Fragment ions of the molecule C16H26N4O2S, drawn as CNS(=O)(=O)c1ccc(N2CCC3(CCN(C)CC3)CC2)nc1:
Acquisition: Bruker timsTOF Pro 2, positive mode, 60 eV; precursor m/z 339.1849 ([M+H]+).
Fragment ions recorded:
**30-100%** 106.0524 [C6H6N2+] 200.0495
**5-30%** 78.0334 [C5H4N+] 79.0541 [C6H7+] 80.0494 [C5H6N+] 81.0698 [C6H9+] 91.0545 [C7H7+] 96.0806 [C6H10N+] 105.0444 [C6H5N2+] 107.0600 [C6H7N2+] 120.0683 [C7H8N2+] 122.0480 123.0550 124.1125 [C8H14N+] 132.0688 [C8H8N2+] 171.0227 214.0656 214.1461 [C14H18N2+] 226.0647 [C9H12N3O2S+]
